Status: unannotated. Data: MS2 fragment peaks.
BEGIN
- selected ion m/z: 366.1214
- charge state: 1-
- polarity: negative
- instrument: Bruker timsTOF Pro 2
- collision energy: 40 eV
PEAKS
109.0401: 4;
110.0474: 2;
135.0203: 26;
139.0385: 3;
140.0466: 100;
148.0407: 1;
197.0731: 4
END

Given [M-H]-, one obtains M = 366.1214 + 1.0073 = 367.1287 Da.
88 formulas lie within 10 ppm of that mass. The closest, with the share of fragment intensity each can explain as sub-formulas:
C15H18FN5O5 -1.4 ppm, 100%
C18H17N5O4 +1.7 ppm, 100%
C16H22N3O5P -2.8 ppm, 100%
C17H22ClN3O4 -3.3 ppm, 100%
C10H21N7O6S +3.5 ppm, 100%
Equal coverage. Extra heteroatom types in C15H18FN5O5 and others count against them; C18H17N5O4 stands (+1.7 ppm, RDBE 13).
Identify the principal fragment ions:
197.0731 C12H9N2O-, loss of C6H7N3O3
140.0466 C5H6N3O2-, loss of C13H10N2O2
135.0203 C6H3N2O2-, loss of C12H13N3O2
109.0401 C5H5N2O-, loss of C13H11N3O3
Matched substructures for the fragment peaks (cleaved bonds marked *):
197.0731 *c1ccc(C(=O)Nc2ncccc2*)cc1
140.0466 *n1nc(C)c([N+](=O)[O-])c1C
135.0203 *C(=O)Nc1ncccc1O
109.0401 *Nc1ncccc1O
Annotated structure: 4-[(3,5-dimethyl-4-nitro-1H-pyrazol-1-yl)methyl]-N-(3-hydroxypyridin-2-yl)benzamide (C18H17N5O4), c1(C)c([N+](=O)[O-])c(C)nn1Cc1ccc(C(=O)Nc2ncccc2O)cc1
